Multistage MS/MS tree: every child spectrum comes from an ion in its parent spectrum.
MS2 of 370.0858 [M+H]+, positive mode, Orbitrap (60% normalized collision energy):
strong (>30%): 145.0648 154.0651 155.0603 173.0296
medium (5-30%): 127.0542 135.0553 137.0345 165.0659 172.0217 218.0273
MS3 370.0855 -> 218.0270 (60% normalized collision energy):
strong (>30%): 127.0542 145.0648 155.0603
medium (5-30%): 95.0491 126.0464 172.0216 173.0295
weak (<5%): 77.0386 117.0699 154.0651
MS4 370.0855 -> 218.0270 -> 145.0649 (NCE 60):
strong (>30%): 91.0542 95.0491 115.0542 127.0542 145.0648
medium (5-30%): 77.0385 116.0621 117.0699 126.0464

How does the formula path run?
C18H16N3O4S+ -(C7H8N2O2)-> C11H8NO2S+
1. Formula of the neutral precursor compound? C18H15N3O4S
2. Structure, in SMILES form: COc1ncccc1NC(=O)CN1c2cccc3cccc(c23)S1(=O)=O
